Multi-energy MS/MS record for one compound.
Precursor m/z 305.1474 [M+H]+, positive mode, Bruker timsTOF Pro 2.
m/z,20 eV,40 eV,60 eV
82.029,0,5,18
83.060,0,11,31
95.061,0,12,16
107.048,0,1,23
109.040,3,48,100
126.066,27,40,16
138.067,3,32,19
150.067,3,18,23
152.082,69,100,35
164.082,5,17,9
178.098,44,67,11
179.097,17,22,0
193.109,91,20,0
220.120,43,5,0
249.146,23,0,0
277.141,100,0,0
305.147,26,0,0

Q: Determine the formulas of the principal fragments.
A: 193.109 C9H13N4O+; 178.098 C9H12N3O+; 164.082 C8H10N3O+; 152.082 C7H10N3O+; 150.067 C7H8N3O+; 138.067 C6H8N3O+; 126.066 C5H8N3O+; 109.040 C5H5N2O+
Q: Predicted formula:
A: C12H16N8O2
Q: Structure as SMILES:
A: COc1ccnc(N2CCN(C(=O)Cn3cnnn3)CC2)n1
